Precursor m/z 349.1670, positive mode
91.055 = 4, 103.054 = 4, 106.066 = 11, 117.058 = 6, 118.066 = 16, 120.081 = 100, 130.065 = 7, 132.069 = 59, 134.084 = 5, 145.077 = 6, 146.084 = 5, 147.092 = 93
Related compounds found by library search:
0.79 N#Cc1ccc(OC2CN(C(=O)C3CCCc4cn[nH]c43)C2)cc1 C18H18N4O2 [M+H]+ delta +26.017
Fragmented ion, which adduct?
[M+H]+
What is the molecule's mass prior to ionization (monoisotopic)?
348.1586
Which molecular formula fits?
C20H20N4O2
Assigned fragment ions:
147.092 C9H11N2+; 145.077 C9H9N2+; 132.069 C8H8N2+; 130.065 C9H8N+; 120.081 C8H10N+; 118.066 C8H8N+; 117.058 C8H7N+; 106.066 C7H8N+
Signature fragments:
91.055 = benzyl/tropylium
Which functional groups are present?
amide, aniline nitrogen, benzene ring
Give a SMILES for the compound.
CC(=O)N1CCc2cccc(NCc3nc(-c4cccc(C)c4)no3)c21
Instrument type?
Bruker timsTOF Pro 2
Energy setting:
60 eV
CCS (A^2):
182.2
